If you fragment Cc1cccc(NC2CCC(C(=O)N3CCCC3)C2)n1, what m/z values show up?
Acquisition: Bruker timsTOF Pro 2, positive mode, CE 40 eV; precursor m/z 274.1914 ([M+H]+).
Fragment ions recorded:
STRONG, 30-100% | 98.0606 109.0766 135.0559 203.1186
MEDIUM, 5-30% | 72.0817 92.0502 166.1232 175.1236 185.1080
WEAK, 0-5% | 119.0608 147.0920 274.1925
